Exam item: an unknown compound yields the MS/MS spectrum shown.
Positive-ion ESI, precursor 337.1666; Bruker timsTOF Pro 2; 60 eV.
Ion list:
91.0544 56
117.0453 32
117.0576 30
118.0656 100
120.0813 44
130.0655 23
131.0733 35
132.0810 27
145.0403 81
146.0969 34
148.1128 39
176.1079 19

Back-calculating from [M+H]+, 337.1666 - 1.0073 yields a neutral mass of 336.1593 Da.
Of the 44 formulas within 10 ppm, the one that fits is C19H20N4O2 (+2.1 ppm, RDBE 12).
Working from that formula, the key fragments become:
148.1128 C10H14N+, loss of C9H7N3O2
145.0403 C8H5N2O+, loss of C11H16N2O
120.0813 C8H10N+, loss of C11H11N3O2
118.0656 C8H8N+, loss of C11H13N3O2
91.0544 C7H7+, loss of C12H14N4O2; benzyl/tropylium
Possible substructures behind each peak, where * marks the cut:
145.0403 *C(=O)c1cn2ccccc2n1
91.0544 *Cc1ccccc1*
We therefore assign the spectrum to O=C(NCc1ccccc1N1CCOCC1)c1cn2ccccc2n1, a compound of formula C19H20N4O2.
